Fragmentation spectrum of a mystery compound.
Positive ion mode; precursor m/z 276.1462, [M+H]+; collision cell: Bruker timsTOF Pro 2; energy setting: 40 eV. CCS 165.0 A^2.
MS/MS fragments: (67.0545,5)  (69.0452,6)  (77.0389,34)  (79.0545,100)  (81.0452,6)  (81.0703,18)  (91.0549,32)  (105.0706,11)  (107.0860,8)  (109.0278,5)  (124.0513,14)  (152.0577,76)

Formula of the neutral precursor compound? C13H17N5O2. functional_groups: pyrimidine. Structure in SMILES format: Cn1nnc2c(=O)n(CC3CCC4(CCC4)O3)cnc21. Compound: 3-methyl-6-({5-oxaspiro[3.4]octan-6-yl}methyl)-3H,6H,7H-[1,2,3]triazolo[4,5-d]pyrimidin-7-one.
